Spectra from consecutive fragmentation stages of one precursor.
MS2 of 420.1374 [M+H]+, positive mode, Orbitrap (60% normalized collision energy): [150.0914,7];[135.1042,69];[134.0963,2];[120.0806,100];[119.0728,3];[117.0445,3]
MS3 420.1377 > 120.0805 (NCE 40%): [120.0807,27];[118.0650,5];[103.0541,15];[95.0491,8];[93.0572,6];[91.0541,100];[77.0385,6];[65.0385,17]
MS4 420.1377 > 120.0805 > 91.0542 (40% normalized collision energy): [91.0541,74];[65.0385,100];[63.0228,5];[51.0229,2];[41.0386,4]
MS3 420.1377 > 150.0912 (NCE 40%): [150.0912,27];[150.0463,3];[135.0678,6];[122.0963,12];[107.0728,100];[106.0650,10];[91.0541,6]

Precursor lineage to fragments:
C23H22N3O3S+ -(C15H12N2O3S)-> C8H10N+ -(CH3N)-> C7H7+
formula	C23H21N3O3S
smiles	CCc1ccccc1N(C)S(=O)(=O)c1ccccc1-c1nc(-c2ccccc2)no1
name	N-(2-ETHYLPHENYL)-N-METHYL-2-(3-PHENYL-1,2,4-OXADIAZOL-5-YL)BENZENE-1-SULFONAMIDE
